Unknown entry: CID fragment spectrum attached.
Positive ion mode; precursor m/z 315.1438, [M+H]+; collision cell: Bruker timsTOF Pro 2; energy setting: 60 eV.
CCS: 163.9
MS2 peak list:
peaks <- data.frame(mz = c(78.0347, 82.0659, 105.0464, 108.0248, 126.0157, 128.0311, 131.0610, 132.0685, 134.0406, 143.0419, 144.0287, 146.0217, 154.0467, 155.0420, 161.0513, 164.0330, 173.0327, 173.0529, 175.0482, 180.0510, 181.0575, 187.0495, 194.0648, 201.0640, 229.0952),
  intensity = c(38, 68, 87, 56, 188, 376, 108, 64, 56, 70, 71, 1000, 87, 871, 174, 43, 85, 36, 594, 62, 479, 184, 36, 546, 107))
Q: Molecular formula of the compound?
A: C14H17F3N4O
Q: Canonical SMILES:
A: N1(C2CCCN(c3cccc(C(F)(F)F)n3)C2)CCNC1=O
Q: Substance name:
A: 1-{1-[6-(trifluoromethyl)pyridin-2-yl]piperidin-3-yl}imidazolidin-2-one
